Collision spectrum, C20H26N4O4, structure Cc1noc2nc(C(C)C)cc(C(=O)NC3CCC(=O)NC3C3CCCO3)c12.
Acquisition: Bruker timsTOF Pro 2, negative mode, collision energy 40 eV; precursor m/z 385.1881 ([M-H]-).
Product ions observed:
strong (>30%): 134.0612 [C8H8NO-] 119.0382
medium (5-30%): 175.0887 [C10H11N2O-] 218.0938 [C11H12N3O2-] 148.0768 [C9H10NO-] 80.0507 [C5H6N-] 385.1878 [C20H25N4O4-]
Collision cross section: 198.4
